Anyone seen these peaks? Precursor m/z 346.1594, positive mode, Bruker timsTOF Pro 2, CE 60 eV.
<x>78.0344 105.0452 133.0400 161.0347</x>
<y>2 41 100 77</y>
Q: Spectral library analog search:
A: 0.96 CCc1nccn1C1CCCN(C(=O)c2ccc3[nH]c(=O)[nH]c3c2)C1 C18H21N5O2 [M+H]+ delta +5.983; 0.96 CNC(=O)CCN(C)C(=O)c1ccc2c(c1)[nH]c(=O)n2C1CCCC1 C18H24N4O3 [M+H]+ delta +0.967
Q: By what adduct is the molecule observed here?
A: [M+H]+
Q: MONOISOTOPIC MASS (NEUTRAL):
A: 345.1511
Q: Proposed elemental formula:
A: C18H23N3O2S
Q: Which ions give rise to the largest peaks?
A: 161.0347 C8H5N2O2+, 133.0400 C7H5N2O+, 105.0452 C6H5N2+
Q: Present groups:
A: amide; thioether; benzene ring; imidazole
Q: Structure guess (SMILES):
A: O=C(c1ccc2c(c1)[nH]c(=O)n2C1CCCC1)N1CCCSCC1
